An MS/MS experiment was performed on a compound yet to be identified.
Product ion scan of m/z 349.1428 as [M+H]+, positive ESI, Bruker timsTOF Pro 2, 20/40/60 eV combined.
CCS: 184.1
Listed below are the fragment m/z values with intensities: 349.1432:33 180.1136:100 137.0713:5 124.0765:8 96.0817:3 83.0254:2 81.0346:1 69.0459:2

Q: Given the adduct [M+H]+, what is the neutral mass? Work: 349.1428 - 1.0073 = 348.1355 Da.
10 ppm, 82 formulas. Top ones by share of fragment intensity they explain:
C14H24N2O6S 0.0 ppm, 100%
C17H21ClN4O2 +0.6 ppm, 100%
C12H18F2N6O4 -0.7 ppm, 100%
C16H21N4O3P +1.1 ppm, 100%
Fragments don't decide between C17H21ClN4O2 and C14H24N2O6S here. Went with C17H21ClN4O2 (+0.6 ppm, RDBE 9).
My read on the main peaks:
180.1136 C9H14N3O+, loss of C8H8ClNO
137.0713 C7H9N2O+, loss of C10H13ClN2O
124.0765 C7H10NO+, loss of C10H12ClN3O
96.0817 C6H10N+, loss of C11H12ClN3O2
Final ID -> Cc1noc(C2CCCN(CCC(=O)Nc3ccc(Cl)cc3)C2)n1 | C17H21ClN4O2
